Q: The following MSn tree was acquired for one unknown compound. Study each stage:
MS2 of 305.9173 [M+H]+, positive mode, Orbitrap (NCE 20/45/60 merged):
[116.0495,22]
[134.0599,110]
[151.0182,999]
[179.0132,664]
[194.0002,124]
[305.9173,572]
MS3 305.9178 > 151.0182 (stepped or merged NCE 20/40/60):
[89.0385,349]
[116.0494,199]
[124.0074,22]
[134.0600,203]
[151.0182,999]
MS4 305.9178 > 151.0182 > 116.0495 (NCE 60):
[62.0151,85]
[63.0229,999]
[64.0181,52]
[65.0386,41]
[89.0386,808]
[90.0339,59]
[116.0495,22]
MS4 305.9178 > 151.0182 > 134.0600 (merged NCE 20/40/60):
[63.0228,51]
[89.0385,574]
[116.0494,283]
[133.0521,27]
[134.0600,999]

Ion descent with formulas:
C9H6ClINO+ -(CIO)-> C8H6ClN+ -(Cl)-> C8H6N+
Assigned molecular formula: C9H5ClINO
Output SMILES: Oc1c(I)cc(Cl)c2cccnc12
Assigned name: clioquinol
